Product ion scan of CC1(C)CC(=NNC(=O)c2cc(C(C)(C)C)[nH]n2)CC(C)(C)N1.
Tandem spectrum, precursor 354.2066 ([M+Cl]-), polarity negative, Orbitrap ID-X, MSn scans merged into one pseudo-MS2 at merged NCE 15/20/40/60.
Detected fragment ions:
[41.998,34] [CNO-]
[65.014,8] [C3HN2-]
[123.092,29] [C7H11N2-]
[166.098,6] [C8H12N3O-]
[300.218,6] [C17H26N5-]
[318.228,100] [C17H28N5O-]
[354.204,34]
